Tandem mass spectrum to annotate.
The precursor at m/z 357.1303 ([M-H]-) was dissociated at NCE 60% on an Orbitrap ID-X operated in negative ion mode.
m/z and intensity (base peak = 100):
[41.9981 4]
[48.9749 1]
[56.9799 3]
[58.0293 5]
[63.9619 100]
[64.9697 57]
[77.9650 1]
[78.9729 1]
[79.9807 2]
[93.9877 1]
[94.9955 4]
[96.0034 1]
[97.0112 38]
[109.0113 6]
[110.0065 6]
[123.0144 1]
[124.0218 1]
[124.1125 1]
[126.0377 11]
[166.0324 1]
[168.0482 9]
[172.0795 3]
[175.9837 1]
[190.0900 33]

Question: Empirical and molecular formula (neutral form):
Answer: C16H26N2O3S2
Question: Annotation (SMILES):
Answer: C1CCCCCC(NS(=O)(=O)c2ccc(CCNC(C)=O)s2)C1
